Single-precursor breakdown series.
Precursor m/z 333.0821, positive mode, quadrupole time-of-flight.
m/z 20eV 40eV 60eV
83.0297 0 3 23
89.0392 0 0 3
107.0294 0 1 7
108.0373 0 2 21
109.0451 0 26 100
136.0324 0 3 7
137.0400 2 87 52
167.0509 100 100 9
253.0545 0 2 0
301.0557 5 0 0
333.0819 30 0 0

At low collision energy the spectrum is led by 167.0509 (C9H8FO2+); at high energy, 109.0451 (C7H6F+) takes over.
1. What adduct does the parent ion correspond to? [M+H]+
2. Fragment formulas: 167.0509 C9H8FO2+; 137.0400 C8H6FO+; 109.0451 C7H6F+; 108.0373 C7H5F+
3. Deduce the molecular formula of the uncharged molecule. C15H13FN4O2S
4. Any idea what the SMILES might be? COC(=O)c1ccc(F)c(CSc2ncnc3c2cnn3C)c1
